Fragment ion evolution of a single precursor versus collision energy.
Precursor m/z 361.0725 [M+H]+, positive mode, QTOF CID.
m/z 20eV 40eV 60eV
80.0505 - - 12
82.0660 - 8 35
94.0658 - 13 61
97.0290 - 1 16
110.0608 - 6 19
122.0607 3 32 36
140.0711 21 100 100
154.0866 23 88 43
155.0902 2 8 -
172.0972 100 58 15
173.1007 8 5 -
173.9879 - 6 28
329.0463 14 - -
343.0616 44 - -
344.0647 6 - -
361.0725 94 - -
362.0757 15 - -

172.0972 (C8H14NO3+) dominates at low energy and 140.0711 (C7H10NO2+) at high energy.
Fragment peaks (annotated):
343.0616 C15H17Cl2N2O3+, 329.0463 C14H15Cl2N2O3+, 173.9879 C7H6Cl2N+, 172.0972 C8H14NO3+, 154.0866 C8H12NO2+, 140.0711 C7H10NO2+, 122.0607 C7H8NO+, 110.0608 C6H8NO+
What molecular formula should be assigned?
C15H18Cl2N2O4
Assigned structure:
COC(=O)C1CC(O)CN(CC(=O)Nc2cc(Cl)ccc2Cl)C1
